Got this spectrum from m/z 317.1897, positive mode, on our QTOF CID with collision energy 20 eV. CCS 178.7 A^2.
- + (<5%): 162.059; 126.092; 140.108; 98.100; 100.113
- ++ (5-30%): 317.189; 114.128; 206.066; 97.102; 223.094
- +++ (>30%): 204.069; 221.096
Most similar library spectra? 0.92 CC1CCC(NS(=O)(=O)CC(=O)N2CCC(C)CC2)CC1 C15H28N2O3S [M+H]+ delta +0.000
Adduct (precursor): [M+H]+
What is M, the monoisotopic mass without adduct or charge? 316.1821
Molecular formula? C15H28N2O3S
Molecular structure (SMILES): CC1CCC(NS(=O)(=O)CC(=O)N2CCCC(C)C2)CC1
